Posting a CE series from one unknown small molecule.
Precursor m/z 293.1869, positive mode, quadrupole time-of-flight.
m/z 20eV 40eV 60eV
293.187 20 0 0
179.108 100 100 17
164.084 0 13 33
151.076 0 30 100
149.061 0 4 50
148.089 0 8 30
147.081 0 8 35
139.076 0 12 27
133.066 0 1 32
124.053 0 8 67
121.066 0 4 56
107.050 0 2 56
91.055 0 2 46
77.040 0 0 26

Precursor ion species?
[M+H]+
What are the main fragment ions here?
179.108 C11H15O2+; 164.084 C10H12O2+; 148.089 C10H12O+; 147.081 C10H11O+; 139.076 C8H11O2+; 133.066 C9H9O+; 124.053 C7H8O2+; 121.066 C8H9O+
Which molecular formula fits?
C16H24N2O3
SMILES:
COc1ccc(C(C)(C)C(=O)N2CCC(N)C2)cc1OC
